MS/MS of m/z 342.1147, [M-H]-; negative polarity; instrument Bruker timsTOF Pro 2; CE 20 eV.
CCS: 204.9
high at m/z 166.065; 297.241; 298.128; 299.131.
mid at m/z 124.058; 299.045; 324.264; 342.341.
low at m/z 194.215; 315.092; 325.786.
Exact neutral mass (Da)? 343.1220
Formulas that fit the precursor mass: C19H18FNO4 (0.0 ppm), C13H22N5O2PS (-3.5 ppm), C13H27FNO2PS2 (+4.3 ppm), C16H22ClNO5 (+9.7 ppm); 67 CHNOPSFCl formulas within 10 ppm
Formula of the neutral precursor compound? C19H18FNO4
Which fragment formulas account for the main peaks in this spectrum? 298.128 C18H17FNO2-, 124.058 C7H7FN-
Which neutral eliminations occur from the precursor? CO2 (carbon dioxide) to 298.128
Unsaturation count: 11
Key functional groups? carboxylic acid; amide; benzene ring; aryl fluoride
Candidate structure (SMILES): O=C(O)Cc1ccc(NC(=O)CC2OCCc3ccccc32)cc1F
